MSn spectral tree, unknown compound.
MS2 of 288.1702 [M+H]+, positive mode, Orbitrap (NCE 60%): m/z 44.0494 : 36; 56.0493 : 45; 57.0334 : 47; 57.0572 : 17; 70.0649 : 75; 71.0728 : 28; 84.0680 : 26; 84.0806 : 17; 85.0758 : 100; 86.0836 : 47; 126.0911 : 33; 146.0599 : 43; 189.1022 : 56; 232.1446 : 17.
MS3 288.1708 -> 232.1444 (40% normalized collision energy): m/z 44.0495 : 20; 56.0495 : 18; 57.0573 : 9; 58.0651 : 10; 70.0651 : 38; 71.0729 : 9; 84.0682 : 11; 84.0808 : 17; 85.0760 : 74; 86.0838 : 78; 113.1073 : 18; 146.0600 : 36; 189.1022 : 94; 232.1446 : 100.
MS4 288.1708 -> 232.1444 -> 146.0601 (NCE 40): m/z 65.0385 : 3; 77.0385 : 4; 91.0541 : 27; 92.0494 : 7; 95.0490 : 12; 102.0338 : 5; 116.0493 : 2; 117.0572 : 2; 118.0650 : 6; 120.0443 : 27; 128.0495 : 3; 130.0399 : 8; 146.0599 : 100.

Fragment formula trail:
C16H22N3O2+ -(C3H4O)-> C13H18N3O+ -(C4H10N2)-> C9H8NO+
{"formula": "C16H21N3O2", "smiles": "CCC(=O)N1CCN(CCOc2ccccc2C#N)CC1"}
